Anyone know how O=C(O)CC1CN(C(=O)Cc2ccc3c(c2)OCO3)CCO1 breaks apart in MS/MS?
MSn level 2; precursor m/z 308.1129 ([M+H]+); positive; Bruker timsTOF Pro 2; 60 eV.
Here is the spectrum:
strong (>30%): 77.039 135.045
medium (5-30%): 79.054 86.060 105.034
weak (<5%): 85.029
CCS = 169.9
